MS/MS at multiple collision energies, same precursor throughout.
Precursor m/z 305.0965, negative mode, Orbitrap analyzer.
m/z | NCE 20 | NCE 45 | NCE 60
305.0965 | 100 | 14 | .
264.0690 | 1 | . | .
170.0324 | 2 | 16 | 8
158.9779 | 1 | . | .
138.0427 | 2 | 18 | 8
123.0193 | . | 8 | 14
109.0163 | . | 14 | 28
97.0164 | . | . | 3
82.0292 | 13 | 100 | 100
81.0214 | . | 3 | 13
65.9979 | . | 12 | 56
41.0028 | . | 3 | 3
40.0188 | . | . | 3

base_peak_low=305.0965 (C15H17N2O3S-); base_peak_high=82.0292 (C4H4NO-)
How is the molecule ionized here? [M-H]-
Fragment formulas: 138.0427 C6H6N2O2-; 123.0193 C5H3N2O2-; 109.0163 C5H3NO2-; 82.0292 C4H4NO-; 81.0214 C4H3NO-; 65.9979 C3NO-
What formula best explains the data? C15H18N2O3S
Deduced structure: Cc1oncc1C(=O)NCC1(c2cccs2)CCOCC1
